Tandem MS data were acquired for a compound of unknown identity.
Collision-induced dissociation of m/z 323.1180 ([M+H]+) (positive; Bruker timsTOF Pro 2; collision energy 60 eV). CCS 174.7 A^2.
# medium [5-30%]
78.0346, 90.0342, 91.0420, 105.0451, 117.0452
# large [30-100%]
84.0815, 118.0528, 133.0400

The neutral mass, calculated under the [M+H]+ assumption, is 323.1180 - 1.0073 = 322.1107 Da.
Of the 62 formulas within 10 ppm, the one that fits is C14H18N4O3S (+2.4 ppm, RDBE 8).
Candidate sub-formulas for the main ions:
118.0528 C7H6N2+, loss of C7H13N2O3S
117.0452 C7H5N2+, loss of C7H14N2O3S
105.0451 C6H5N2+, loss of C8H14N2O3S
91.0420 C6H5N+, loss of C8H14N3O3S
90.0342 C6H4N+, loss of C8H15N3O3S
84.0815 C5H10N+, loss of C9H9N3O3S; tetrahydropyridinium (piperidine type)
78.0346 C5H4N+, loss of C9H15N3O3S
Formula C14H18N4O3S - structure CNC(=O)C1CCCCN1S(=O)(=O)c1c[nH]c2ncccc12.
